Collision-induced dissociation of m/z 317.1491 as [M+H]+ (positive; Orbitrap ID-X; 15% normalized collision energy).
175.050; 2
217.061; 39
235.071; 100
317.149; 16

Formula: C17H20N2O4
Precursor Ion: C17H21N2O4+
Fragments: 235.071 C11H11N2O4+; 217.061 C11H9N2O3+
Smiles: O=C(CCn1[nH]c(=O)c2ccccc2c1=O)OC1CCCCC1
